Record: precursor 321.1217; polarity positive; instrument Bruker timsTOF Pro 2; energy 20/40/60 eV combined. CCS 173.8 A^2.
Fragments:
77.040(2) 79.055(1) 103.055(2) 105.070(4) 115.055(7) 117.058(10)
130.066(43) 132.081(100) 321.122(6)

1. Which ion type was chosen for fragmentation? [M+H]+
2. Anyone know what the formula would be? C17H15F3N2O
3. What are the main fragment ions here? 132.081 C9H10N+, 130.066 C9H8N+, 117.058 C8H7N+
4. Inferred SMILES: O=C(Nc1cccc(C(F)(F)F)c1)C1Cc2ccccc2CN1
